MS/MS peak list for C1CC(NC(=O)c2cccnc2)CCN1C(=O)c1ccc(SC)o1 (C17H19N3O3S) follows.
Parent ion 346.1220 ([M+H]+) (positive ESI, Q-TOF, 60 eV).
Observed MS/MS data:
85.011:100 78.034:11 141.001:8 69.987:7 68.980:7 87.007:6 106.029:5
